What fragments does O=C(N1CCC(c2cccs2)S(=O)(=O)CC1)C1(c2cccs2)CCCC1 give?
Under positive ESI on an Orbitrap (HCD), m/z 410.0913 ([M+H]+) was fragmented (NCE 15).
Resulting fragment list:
productMz: [123.0259,151.0573,220.0794,282.0621,300.0726,410.0925]
abundance: [100,23,3,14,7,5]
annotation: ["C7H7S+","C9H11S+","C12H14NOS+","C13H16NO2S2+","C13H18NO3S2+","C19H24NO3S3+"]
